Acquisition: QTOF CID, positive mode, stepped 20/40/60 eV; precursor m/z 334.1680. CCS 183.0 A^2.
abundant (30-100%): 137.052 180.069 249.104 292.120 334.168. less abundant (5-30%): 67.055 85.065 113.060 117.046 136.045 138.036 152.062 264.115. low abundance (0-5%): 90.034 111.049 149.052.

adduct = [M+H]+
formula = C16H20FN5O2
smiles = CC(C)n1nnnc1-c1ccc(NC(=O)C2CCCOC2)cc1F
